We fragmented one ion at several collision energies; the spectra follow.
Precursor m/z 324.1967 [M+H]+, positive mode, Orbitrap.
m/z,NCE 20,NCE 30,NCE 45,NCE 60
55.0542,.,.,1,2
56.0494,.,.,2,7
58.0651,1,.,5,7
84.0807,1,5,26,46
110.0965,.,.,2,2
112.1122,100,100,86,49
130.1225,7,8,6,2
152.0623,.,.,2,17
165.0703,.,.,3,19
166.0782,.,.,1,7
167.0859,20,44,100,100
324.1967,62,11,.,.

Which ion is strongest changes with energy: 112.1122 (C7H14N+) at the low end, 167.0859 (C13H11+) at the high end.
Fragments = 167.0859 C13H11+; 165.0703 C13H9+; 152.0623 C12H8+; 112.1122 C7H14N+; 84.0807 C5H10N+
Formula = C21H25NO2
Name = piperidolate
Smiles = CCN1CCCC(OC(=O)C(c2ccccc2)c2ccccc2)C1
